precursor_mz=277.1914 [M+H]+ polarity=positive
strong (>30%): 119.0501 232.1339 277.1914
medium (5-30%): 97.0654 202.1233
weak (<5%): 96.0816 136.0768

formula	C16H24N2O2
precursor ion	C16H25N2O2+
fragments	232.1339 C14H18NO2+, 119.0501 C8H7O+, 97.0654 C6H9O+
neutral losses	C2H7N (dimethylamine or ethylamine) to 232.1339
smiles	Cc1ccccc1C(=O)NCC1(N(C)C)CCOCC1
instrument	Bruker timsTOF Pro 2
collision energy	20 eV
ccs	166.2
